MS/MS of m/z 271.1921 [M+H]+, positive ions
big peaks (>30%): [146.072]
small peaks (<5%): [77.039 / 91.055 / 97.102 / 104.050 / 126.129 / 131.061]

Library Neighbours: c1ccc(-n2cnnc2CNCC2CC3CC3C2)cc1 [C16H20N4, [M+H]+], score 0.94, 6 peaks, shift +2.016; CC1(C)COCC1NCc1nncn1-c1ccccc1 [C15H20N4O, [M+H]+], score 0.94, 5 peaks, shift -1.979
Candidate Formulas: C16H22N4 (+1.4 ppm), C13H23FN4O (-2.8 ppm), C15H27ClN2 (-5.4 ppm), C15H26O4 (+6.3 ppm); 5 CHNOPSFCl formulas within 10 ppm
Formula: C16H22N4
Fragments: 146.072 C8H8N3+; 77.039 C6H5+
Diagnostic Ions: 77.039 = phenyl
Rdbe: 8
Smiles: CCC(NCc1nncn1-c1ccccc1)C1CCC1
Instrument: Bruker timsTOF Pro 2
Collision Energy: 40 eV
Ccs: 167.5
